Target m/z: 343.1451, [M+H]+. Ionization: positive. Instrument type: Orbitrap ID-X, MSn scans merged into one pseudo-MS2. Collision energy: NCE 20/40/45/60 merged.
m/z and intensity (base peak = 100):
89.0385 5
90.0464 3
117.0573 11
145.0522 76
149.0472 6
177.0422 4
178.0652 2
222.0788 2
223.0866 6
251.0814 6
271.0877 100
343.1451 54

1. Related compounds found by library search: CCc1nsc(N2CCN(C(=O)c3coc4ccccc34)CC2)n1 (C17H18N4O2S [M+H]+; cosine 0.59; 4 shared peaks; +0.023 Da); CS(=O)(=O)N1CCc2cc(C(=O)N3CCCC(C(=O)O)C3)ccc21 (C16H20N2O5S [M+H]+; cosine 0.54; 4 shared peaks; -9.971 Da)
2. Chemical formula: C19H19FN2O3
3. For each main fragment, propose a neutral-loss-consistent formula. 271.0877 C15H12FN2O2+, 251.0814 C15H11N2O2+, 223.0866 C14H11N2O+, 145.0522 C9H7NO+, 117.0573 C8H7N+
4. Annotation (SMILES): CC(C)(O)COc1ccc2c(Oc3ccc(N)cc3F)ccnc2c1
